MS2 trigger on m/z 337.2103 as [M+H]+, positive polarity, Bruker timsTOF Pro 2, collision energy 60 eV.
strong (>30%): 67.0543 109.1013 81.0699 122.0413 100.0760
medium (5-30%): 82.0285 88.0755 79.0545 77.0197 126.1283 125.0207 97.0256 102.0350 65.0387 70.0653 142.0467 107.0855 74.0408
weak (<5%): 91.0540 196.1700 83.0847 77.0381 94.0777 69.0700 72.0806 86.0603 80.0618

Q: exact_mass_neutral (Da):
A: 336.2025
Q: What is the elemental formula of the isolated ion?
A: C16H28F3N2O2+
Q: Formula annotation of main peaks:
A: 109.1013 C8H13+, 81.0699 C6H9+, 67.0543 C5H7+
Q: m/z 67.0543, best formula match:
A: C5H7+
Q: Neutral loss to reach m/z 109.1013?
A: C8H15F3N2O2
Q: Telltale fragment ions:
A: 100.0760 = methylene-morpholinium
Q: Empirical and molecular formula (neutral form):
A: C16H27F3N2O2
Q: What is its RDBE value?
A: 3
Q: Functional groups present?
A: amide; tertiary amine; morpholine; trifluoromethyl
Q: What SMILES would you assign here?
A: C(F)(F)(F)CCC(=O)NCC1(CN2CCOCC2)CCCCC1
Q: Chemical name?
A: 4,4,4-trifluoro-N-({1-[(morpholin-4-yl)methyl]cyclohexyl}methyl)butanamide
